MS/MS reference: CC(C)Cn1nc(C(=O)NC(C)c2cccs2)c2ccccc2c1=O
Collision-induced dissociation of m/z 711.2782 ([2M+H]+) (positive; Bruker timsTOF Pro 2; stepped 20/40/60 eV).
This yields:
STRONG (above 30% of base peak): 111.027 [C6H7S+] / 246.124 [C13H16N3O2+] / 356.142 [C19H22N3O2S+]
WEAK (below 5%): 77.038 [C6H5+] / 173.035 [C9H5N2O2+] / 216.079 / 229.098 [C13H13N2O2+] / 247.124
